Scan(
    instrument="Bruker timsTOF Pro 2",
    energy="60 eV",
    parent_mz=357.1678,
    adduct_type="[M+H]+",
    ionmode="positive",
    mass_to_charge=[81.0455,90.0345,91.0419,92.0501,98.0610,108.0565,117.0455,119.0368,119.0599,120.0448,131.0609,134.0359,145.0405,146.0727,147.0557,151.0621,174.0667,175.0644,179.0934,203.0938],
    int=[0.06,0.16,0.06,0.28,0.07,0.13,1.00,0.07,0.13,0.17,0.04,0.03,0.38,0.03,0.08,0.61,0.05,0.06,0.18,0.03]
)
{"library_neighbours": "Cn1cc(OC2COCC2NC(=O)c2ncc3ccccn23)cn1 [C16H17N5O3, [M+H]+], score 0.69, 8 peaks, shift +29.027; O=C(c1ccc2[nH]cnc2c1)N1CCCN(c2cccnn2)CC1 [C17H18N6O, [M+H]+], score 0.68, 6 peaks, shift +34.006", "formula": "C17H20N6O3", "precursor_ion": "C17H21N6O3+", "fragments": "179.0934 C8H11N4O+; 151.0621 C6H7N4O+; 147.0557 C8H7N2O+; 145.0405 C8H5N2O+; 119.0599 C7H7N2+; 119.0368 C5H3N4+; 117.0455 C7H5N2+; 108.0565 C5H6N3+", "rdbe": "11", "groups": "amide, methoxy, pyridine, pyrrolidine, imidazole", "smiles": "CCn1c(C2CC(OC)CN2C(=O)c2ccc3cncn3c2)n[nH]c1=O"}
